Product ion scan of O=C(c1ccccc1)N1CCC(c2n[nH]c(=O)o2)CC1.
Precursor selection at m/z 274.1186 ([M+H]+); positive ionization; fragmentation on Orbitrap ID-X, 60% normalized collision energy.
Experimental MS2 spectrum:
strong (>30%): 95.0488 105.0332
medium (5-30%): 77.0383 105.0442
weak (<5%): 51.0228 53.0384
